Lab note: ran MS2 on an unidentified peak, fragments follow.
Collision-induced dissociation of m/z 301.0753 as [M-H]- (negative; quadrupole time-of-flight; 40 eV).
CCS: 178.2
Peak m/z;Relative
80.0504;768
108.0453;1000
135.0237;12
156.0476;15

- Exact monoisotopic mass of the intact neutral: 302.0822
- Elemental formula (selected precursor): C16H14ClN2O2-
- What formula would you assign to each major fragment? 108.0453 C6H6NO-, 80.0504 C5H6N-
- Composition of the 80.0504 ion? C5H6N-
- Identify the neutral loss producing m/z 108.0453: C10H8ClNO
- Which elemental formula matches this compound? C16H15ClN2O2
- DBE: 10
- Moieties: amide; benzene ring; pyridine; aryl chloride
- Report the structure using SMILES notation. c1cc(Cl)cc(C2CC2NC(=O)c2ccn(C)c(=O)c2)c1
